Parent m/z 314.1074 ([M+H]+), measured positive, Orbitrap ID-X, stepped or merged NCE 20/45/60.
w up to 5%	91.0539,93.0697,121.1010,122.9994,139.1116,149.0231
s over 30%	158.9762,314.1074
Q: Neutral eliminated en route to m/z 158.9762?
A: C9H17NO
Q: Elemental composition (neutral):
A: C16H21Cl2NO
Q: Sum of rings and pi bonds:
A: 6
Q: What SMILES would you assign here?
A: O=C(CCC1CCCCC1)NCc1ccc(Cl)c(Cl)c1
Q: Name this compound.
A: 3-cyclohexyl-N-(3,4-dichlorobenzyl)propanamide
